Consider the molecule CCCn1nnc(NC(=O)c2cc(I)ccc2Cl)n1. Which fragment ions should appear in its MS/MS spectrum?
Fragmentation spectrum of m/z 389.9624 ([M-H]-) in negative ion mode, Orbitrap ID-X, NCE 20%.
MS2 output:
  Peak m/z  rel. int.      label
================================
    41.998          7       CNO-
   124.052         11
   126.905        100         I-
   236.898          8   C6H3ClI-
   325.981          5
   361.958         12
